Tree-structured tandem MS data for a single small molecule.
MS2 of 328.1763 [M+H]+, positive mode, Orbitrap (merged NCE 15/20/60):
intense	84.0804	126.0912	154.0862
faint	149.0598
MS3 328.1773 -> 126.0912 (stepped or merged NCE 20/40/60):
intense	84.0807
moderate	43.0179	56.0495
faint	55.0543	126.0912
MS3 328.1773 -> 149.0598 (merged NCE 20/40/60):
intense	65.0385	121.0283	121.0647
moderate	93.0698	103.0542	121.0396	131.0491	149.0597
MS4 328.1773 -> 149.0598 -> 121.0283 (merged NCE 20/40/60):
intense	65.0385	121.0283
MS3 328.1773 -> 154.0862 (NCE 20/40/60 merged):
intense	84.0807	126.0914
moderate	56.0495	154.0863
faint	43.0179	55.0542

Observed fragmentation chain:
C17H22N5O2+ -(C10H10N4O)-> C7H12NO+
C17H22N5O2+ -(C9H10N4)-> C8H12NO2+
{"formula": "C17H21N5O2", "smiles": "CC(=O)N1CCCCC1C(=O)NCc1cccc(-n2cncn2)c1"}
